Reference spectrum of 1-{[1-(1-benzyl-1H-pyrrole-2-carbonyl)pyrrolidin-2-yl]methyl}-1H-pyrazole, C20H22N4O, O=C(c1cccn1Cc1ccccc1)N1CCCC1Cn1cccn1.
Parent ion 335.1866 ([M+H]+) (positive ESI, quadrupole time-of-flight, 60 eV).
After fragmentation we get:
- over 30%: 91.0547 [C7H7+]
- 5 to 30%: 129.0705 166.0657 [C12H8N+] 167.0732 [C12H9N+] 183.0686 [C10H7N4+] 184.0761 [C12H10NO+]
- up to 5%: 106.0290 [C6H4NO+] 128.0625 139.0549 [C11H7+] 154.0660 [C11H8N+] 155.0730 [C11H9N+] 156.0816 [C11H10N+]
Collision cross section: 172.3
